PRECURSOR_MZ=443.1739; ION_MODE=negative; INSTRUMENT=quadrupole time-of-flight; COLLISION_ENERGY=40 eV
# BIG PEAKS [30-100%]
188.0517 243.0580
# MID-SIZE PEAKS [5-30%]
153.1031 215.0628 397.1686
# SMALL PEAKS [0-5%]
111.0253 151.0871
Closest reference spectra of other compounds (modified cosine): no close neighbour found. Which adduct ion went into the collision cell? [M+HCOO]-. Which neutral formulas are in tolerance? C21H23FN4O3 (+0.7 ppm), C19H22F4N4O (+6.8 ppm), C17H19FN10O (+7.4 ppm), C18H27ClN4O4 (+9.1 ppm); 102 CHNOPSFCl formulas within 10 ppm. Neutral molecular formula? C21H23FN4O3. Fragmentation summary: 397.1686 C21H22FN4O3-, 243.0580 C13H8FN2O2-, 215.0628 C12H8FN2O-, 188.0517 C11H7FNO-, 153.1031 C8H13N2O-. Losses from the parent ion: CH2O2 (formic acid from the adduct) to 397.1686. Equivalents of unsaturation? 12. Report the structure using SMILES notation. CN1CC2C(CCCN2C(=O)NCc2ccnc(Oc3ccc(F)cc3)c2)C1=O.
